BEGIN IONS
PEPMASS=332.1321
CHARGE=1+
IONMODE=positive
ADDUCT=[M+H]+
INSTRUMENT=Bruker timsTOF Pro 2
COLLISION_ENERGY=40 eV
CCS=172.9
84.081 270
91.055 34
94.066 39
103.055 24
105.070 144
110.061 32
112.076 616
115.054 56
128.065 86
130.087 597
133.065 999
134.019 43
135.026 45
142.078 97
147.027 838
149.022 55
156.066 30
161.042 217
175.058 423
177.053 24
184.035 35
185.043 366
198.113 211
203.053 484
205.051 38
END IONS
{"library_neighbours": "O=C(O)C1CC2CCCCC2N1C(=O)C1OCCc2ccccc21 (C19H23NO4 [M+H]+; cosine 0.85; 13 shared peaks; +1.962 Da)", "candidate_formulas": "C18H21NO3S (+1.8 ppm), C11H18FN7O2S (+6.5 ppm), C9H20F2N5O4P (+8.2 ppm), C14H17N7OS (+9.9 ppm); 57 CHNOPSFCl formulas within 10 ppm", "formula": "C18H21NO3S", "groups": "carboxylic acid, amide, benzene ring, piperidine, thiophene", "smiles": "O=C(O)C1CCN(C(=O)CCCc2csc3ccccc23)CC1", "name": "1-[4-(1-benzothiophen-3-yl)butanoyl]piperidine-4-carboxylic acid"}
